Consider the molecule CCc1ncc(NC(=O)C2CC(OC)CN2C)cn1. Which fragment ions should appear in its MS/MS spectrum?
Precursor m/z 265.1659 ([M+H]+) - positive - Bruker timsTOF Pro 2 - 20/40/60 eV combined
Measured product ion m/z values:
67.0425 : 57
80.0503 : 28
82.0657 : 916
114.0918 : 999
124.0876 : 73
265.1669 : 161
Collision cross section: 167.2
